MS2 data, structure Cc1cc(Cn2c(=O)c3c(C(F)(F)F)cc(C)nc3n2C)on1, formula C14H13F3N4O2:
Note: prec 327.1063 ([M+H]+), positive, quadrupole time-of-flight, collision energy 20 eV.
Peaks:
96.045:43 217.058:4 230.055:4[C9H7F3N3O+] 231.062:31 232.069:19[C9H9F3N3O+] 244.070:12[C10H9F3N3O+] 286.081:3 327.107:100[C14H14F3N4O2+]
